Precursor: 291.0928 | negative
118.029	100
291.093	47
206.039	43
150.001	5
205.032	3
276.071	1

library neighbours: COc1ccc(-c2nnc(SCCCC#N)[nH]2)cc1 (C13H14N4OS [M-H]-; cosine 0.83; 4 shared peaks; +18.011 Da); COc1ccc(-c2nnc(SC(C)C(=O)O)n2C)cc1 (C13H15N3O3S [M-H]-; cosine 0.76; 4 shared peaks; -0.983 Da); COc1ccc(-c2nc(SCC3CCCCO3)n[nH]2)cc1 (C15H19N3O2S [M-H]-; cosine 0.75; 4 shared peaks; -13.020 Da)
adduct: [M-H]-
neutral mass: 292.0994
candidate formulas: C13H16N4O2S (+2.3 ppm), C10H14F6N2O (-3.3 ppm), C8H16F4N4OS (+6.8 ppm), C6H19ClFN6O2P (+7.2 ppm), C13H13FN4O3 (+10.0 ppm); 39 CHNOPSFCl formulas within 10 ppm
formula: C13H16N4O2S
name: 3-{[5-(4-hydroxyphenyl)-1,3,4-thiadiazol-2-yl](methyl)amino}-N-methylpropanamide
smiles: c1(N(C)CCC(=O)NC)nnc(-c2ccc(O)cc2)s1
instrument: Bruker timsTOF Pro 2
collision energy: 20 eV
ccs: 174.3
